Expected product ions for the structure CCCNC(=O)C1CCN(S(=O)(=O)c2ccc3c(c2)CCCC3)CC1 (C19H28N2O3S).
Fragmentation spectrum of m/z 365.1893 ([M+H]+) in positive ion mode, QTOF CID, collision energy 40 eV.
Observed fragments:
over 30%: m/z 131.086 [C10H11+]	195.048 [C10H11O2S+]
5 to 30%: m/z 82.066 [C5H8N+]	91.055 [C7H7+]	149.097	159.093	224.075 [C11H14NO2S+]	278.121 [C15H20NO2S+]
CCS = 188.6
